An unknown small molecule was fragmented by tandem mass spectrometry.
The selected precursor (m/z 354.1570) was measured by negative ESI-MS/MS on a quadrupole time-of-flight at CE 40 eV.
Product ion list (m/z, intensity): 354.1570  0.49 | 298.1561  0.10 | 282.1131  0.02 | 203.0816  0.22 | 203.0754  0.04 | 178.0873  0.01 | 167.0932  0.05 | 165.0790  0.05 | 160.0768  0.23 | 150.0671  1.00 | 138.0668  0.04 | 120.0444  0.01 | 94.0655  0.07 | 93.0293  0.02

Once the [M-H]- adduct is accounted for, M = 354.1570 + 1.0073 = 355.1643 Da.
Within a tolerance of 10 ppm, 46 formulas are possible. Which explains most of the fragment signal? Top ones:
C18H21N5O3 -0.5 ppm, 100%
C12H22N9O2P +2.4 ppm, 99%
C15H22FN5O4 -3.7 ppm, 100%
C16H26N3O4P -5.1 ppm, 100%
C16H20F3N5O +6.4 ppm, 99%
Fragment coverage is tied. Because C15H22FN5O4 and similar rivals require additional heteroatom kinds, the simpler C18H21N5O3 is chosen (-0.5 ppm; RDBE 11).
With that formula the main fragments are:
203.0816 C11H11N2O2-, loss of C7H9N3O
167.0932 C7H11N4O-, loss of C11H9NO2
165.0790 C7H9N4O-, loss of C11H11NO2
160.0768 C10H10NO-, loss of C8H10N4O2
150.0671 C7H8N3O-, loss of C11H12N2O2
138.0668 C6H8N3O-, loss of C12H12N2O2
94.0655 C6H8N-, loss of C12H12N4O3
Here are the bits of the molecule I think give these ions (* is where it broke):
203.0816 *N(*)C(=O)c1ccc2c(c1)CCC(=O)N2C
167.0932 *N1CCCCC1c1nc(=O)[nH][nH]1
165.0790 *N1CCCCC1c1nc(=O)[nH][nH]1
160.0768 *c1ccc2c(c1)CCC(=O)N2C
Hence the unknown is CN1C(=O)CCc2cc(C(=O)N3CCCCC3c3nc(=O)[nH][nH]3)ccc21, corresponding to C18H21N5O3.
